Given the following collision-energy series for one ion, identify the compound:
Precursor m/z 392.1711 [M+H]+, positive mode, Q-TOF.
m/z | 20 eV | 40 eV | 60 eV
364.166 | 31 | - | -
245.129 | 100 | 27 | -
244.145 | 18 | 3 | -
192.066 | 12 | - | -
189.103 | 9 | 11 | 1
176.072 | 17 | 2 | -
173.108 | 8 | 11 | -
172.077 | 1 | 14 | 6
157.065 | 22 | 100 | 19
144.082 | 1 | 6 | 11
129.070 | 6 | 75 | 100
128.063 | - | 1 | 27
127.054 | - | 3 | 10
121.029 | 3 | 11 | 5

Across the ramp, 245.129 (C14H17N2O2+) is the base peak at the low end and 129.070 (C10H9+) at the high end.
Note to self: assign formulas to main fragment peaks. 245.129 C14H17N2O2+, 189.103 C11H13N2O+, 173.108 C11H13N2+, 172.077 C11H10NO+, 157.065 C11H9O+, 144.082 C10H10N+, 129.070 C10H9+, 128.063 C10H8+. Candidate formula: C21H21N5O3. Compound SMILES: C1Cc2c(CC(N)=O)cccc2CN1C(=O)CCn1nnc2ccccc2c1=O.
